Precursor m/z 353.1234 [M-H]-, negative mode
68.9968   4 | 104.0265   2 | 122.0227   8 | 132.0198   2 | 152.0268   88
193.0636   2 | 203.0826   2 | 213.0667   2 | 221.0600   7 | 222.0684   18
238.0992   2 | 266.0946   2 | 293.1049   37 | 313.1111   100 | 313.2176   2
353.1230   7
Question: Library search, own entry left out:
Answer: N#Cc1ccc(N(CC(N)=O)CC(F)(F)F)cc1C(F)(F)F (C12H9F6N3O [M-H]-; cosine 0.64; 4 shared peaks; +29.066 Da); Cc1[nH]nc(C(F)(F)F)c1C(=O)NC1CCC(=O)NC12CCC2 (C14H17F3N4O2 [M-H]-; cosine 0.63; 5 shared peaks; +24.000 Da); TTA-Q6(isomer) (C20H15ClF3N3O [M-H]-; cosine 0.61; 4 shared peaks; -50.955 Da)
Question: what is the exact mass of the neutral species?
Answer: 354.1304
Question: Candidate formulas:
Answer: C16H17F3N4O2 (+0.9 ppm), C11H20F6N4S (-1.7 ppm), C13H21ClF6N2 (+2.6 ppm), C14H23FO9 (-5.5 ppm), C11H20F2N6O3S (+6.0 ppm); 82 CHNOPSFCl formulas within 10 ppm
Question: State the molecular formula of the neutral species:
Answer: C16H17F3N4O2
Question: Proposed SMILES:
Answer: CCNC(=O)c1ccc(C)c(NC(=O)c2ccnn2CC(F)(F)F)c1
Question: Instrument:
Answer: Bruker timsTOF Pro 2
Question: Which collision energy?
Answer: 20/40/60 eV combined
Question: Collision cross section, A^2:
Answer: 180.9
